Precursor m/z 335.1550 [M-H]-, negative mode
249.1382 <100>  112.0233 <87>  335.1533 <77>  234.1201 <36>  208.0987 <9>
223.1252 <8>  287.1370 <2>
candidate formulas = C16H24N4O2S (+0.8 ppm), C13H25FN4O3S (-2.6 ppm), C14H23F3N4S (+8.1 ppm); 43 CHNOPSFCl formulas within 10 ppm
formula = C16H24N4O2S
smiles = CCc1cnc(C(C)NC(=O)NCC2CC(=O)N(C3CC3)C2)s1
name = 1-[(1-cyclopropyl-5-oxopyrrolidin-3-yl)methyl]-3-[1-(5-ethyl-1,3-thiazol-2-yl)ethyl]urea
instrument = Bruker timsTOF Pro 2
collision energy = 20/40/60 eV combined
ccs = 177.5
